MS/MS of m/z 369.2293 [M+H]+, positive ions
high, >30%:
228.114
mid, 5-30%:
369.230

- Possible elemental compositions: C21H28N4O2 (+2.2 ppm), C11H29FN10OS (-2.8 ppm), C20H33ClN2O2 (-2.8 ppm); 41 CHNOPSFCl formulas within 10 ppm
- Neutral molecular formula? C21H28N4O2
- Which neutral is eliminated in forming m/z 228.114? C8H15NO
- SMILES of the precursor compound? c1ccccc1Cn1ccnc1CCNC(=O)N1CCC2(CCCOC2)C1
- Which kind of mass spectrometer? Bruker timsTOF Pro 2
- CE: 20 eV
- CCS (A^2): 197.5
